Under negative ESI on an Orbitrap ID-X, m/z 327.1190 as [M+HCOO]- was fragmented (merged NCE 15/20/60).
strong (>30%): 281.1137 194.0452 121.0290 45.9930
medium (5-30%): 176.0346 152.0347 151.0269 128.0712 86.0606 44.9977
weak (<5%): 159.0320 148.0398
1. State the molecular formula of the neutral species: C13H18N2O5
2. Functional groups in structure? amide, alcohol, nitro, benzene ring
3. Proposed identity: Corynecin III
4. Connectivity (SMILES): CC(C)C(=O)NC(CO)C(O)c1ccc([N+](=O)[O-])cc1
